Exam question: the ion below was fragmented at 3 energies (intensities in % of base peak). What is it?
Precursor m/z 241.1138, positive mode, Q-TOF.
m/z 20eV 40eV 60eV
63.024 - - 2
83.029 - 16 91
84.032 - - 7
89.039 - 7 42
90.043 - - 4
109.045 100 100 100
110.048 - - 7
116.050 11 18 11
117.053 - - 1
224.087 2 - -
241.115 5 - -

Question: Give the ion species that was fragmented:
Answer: [M+H]+
Question: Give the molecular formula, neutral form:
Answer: C15H13FN2
Question: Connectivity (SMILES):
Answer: N#Cc1ccc(CNCc2cccc(F)c2)cc1
